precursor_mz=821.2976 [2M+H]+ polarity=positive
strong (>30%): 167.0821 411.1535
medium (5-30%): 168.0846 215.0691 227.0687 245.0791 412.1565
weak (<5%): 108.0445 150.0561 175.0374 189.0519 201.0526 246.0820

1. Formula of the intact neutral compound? C20H21F3N2O4
2. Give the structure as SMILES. O=C(CCc1ccc(=O)[nH]c1)NC1(c2cccc(OC(F)(F)F)c2)CCOCC1
3. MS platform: Bruker timsTOF Pro 2
4. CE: 20/40/60 eV combined
5. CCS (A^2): 269.4
